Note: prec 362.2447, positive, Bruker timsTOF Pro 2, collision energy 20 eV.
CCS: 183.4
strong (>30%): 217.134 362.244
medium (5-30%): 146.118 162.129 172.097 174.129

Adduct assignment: [M+H]+. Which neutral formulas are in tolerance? C20H31N3O3 (+2.4 ppm), C10H29F2N9O3 (+3.5 ppm), C20H34ClF2N (+7.3 ppm); 21 CHNOPSFCl formulas within 10 ppm. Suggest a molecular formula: C20H31N3O3. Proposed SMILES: O=C(NCc1ccccc1N1CCCCC1)N1CCCC(OCCO)C1. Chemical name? 3-(2-hydroxyethoxy)-N-{[2-(piperidin-1-yl)phenyl]methyl}piperidine-1-carboxamide.
